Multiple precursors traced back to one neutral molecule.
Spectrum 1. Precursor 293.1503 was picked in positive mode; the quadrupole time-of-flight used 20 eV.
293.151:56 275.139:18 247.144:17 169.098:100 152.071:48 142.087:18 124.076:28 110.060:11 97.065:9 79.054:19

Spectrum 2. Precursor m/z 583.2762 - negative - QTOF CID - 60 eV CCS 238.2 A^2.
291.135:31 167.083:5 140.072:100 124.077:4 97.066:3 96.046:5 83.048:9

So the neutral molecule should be 292.1430 from 293.1503 as [M+H]+; 292.1417 from 583.2762 as [2M-H]-.
formula	C15H20N2O4
fragments	from the [M+H]+ precursor, 275.139 C15H19N2O3+, 169.098 C8H13N2O2+, 152.071 C8H10NO2+, 124.076 C7H10NO+, 79.054 C6H7+
smiles	Cc1noc(C)c1CCC(=O)NC1CC(C(=O)O)C2CC12
